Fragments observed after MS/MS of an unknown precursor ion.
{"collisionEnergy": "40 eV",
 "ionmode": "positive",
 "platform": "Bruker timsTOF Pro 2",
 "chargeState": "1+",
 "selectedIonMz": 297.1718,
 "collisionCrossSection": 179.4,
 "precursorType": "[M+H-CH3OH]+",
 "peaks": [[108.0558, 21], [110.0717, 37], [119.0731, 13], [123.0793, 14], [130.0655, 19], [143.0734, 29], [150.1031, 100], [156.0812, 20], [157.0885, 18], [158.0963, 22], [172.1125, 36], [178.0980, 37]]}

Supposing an [M+H-CH3OH]+ ion, M works out to 297.1718 + 31.0189 = 328.1907 Da.
Mass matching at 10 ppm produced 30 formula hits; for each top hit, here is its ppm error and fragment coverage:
C15H25FN4O3 -1.0 ppm, 95%
C9H26FN8O2P +2.1 ppm, 67%
C18H24N4O2 +2.5 ppm, 100%
C11H21FN10O +7.2 ppm, 90%
C15H28N4O2S -7.8 ppm, 95%
Best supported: C18H24N4O2, mass error +2.5 ppm, RDBE 9.
Interpretation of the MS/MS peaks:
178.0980 C9H12N3O+, loss of C8H9N
172.1125 C12H14N+, loss of C5H7N3O
150.1031 C8H12N3+, loss of C9H9NO
143.0734 C10H9N+, loss of C7H12N3O
110.0717 C5H8N3+, loss of C12H13NO
Verdict: COC(C)c1cccc(NC2CCCN(c3cnn(C)c3)C2=O)c1 (formula C18H24N4O2).
